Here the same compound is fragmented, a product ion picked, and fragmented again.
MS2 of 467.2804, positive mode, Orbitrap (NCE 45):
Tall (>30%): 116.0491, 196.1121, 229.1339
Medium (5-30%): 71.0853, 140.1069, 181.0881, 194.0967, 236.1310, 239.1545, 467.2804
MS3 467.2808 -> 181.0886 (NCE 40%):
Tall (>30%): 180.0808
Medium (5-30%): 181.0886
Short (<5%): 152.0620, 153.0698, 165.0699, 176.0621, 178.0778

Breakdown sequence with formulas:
C30H35N4O+ -(C17H24N3O)-> C13H11N+
Adduct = [M+H]+
Formula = C30H34N4O
Class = Diazinanes / Piperazines
Smiles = N#Cc1ccc(CNC(=O)CCCCCN2CCN(c3ccccc3-c3ccccc3)CC2)cc1
